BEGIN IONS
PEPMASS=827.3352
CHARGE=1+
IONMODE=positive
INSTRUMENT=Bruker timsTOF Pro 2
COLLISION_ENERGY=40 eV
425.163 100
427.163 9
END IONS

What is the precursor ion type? [2M+Na]+
Anyone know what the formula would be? C20H26N4O3S
Note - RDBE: 10
